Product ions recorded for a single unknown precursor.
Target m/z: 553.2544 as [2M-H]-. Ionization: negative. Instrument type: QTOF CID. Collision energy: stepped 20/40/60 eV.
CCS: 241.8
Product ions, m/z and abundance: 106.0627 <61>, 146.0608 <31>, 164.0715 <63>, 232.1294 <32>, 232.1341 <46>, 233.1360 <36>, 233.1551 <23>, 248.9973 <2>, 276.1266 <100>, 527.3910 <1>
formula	C15H19NO4
smiles	Cc1ccc(NC(=O)COC2CCCC2)cc1C(=O)O
